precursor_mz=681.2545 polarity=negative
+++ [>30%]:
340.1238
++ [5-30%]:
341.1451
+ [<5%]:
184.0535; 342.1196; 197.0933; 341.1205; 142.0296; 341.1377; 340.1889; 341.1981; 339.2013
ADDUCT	[2M-H]-
FORMULA	C17H19N5OS
PRECURSOR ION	C34H37N10O2S2-
GROUPS	benzene ring; imidazole
SMILES	c1cnc(-c2ccccc2CNc2nc(C3CCOCC3)ns2)[nH]1
INSTRUMENT	Bruker timsTOF Pro 2
COLLISION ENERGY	40 eV
